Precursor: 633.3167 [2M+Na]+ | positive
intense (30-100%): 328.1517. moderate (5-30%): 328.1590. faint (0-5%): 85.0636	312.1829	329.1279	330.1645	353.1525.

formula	C17H23NO4
smiles	COc1ccc(CC(=O)N2CCOC3CCCC32)c(OC)c1
instrument	Bruker timsTOF Pro 2
collision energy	60 eV
ccs	243.5
